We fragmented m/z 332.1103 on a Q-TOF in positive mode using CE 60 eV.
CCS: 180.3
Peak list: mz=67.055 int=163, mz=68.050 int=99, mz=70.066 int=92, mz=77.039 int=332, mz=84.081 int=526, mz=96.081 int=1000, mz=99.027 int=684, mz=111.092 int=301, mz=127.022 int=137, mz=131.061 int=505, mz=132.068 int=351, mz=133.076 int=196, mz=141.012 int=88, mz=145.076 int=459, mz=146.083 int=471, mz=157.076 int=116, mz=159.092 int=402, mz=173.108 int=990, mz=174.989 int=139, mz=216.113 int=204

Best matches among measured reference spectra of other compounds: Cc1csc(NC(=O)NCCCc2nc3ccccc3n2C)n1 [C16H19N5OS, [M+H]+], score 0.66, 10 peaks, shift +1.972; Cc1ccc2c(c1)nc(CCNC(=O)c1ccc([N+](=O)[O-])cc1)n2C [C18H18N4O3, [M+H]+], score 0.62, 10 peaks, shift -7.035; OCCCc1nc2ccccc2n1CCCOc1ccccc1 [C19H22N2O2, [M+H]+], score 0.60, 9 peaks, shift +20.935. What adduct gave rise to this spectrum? [M+H]+. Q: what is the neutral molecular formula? C13H21N3O3S2. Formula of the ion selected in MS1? C13H22N3O3S2+. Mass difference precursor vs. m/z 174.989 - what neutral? C7H15N3O. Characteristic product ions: 84.081 = tetrahydropyridinium (piperidine type). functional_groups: amide; tertiary amine; sulfonamide; piperidine; thiophene. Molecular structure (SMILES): CCc1ccc(S(=O)(=O)NC2CCN(CC(N)=O)CC2)s1.
